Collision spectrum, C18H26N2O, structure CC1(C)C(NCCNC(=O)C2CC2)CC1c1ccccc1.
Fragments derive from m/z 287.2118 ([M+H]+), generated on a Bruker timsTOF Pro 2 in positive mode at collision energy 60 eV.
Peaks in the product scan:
strong (>30%): 91.0547 [C7H7+] 115.0548 [C9H7+] 117.0704 [C9H9+]
medium (5-30%): 69.0344 [C4H5O+] 105.0705 [C8H9+] 112.0760 [C6H10NO+] 128.0626 [C10H8+] 129.0704 [C10H9+] 131.0855 [C10H11+]
weak (<5%): 65.0393 [C5H5+] 77.0396 [C6H5+] 79.0553 [C6H7+] 103.0549 [C8H7+] 127.0551 [C10H7+] 141.0704 [C11H9+] 142.0786 [C11H10+]
